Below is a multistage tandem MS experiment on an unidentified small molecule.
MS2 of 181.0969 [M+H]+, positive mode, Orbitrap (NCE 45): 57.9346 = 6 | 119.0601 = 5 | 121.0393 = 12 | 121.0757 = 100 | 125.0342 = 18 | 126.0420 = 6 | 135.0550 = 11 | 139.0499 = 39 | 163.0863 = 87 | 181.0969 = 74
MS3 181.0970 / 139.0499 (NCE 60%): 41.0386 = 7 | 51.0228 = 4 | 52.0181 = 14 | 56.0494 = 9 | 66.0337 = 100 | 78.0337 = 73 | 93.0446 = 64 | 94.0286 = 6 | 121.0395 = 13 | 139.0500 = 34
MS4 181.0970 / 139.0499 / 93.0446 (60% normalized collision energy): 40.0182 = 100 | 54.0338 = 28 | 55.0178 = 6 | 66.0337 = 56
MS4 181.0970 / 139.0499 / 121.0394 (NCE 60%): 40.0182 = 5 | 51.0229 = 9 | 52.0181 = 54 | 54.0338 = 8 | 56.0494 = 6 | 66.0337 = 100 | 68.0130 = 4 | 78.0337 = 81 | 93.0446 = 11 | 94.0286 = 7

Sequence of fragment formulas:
C9H13N2O2+, minus C3H6 gives C6H7N2O2+, minus CH2O2 gives C5H5N2+
C9H13N2O2+, minus C3H6 gives C6H7N2O2+, minus H2O gives C6H5N2O+
{"formula": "C9H12N2O2", "smiles": "C1Cc2ncc(C(=O)O)n2C(C)C1"}
